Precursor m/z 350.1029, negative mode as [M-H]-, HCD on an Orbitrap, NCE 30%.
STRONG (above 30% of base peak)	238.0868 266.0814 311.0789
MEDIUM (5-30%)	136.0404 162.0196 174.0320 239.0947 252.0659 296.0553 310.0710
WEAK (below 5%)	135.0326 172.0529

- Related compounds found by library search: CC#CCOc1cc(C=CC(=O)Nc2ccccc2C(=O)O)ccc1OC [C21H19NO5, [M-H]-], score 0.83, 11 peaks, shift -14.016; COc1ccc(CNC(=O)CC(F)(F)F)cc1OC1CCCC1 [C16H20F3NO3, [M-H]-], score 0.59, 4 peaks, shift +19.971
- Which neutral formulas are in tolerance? C15H18ClN5O3 (+1.0 ppm), C20H17NO5 (-1.4 ppm), C10H23FNO9P (+2.1 ppm); 44 CHNOPSFCl formulas within 5 ppm
- Candidate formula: C20H17NO5
- Which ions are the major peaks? 311.0789 C17H13NO5-; 266.0814 C16H12NO3-; 252.0659 C15H10NO3-; 239.0947 C15H13NO2-; 238.0868 C15H12NO2-
- 2D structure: C#CCOc1ccc(C=CC(=O)Nc2ccccc2C(=O)O)cc1OC
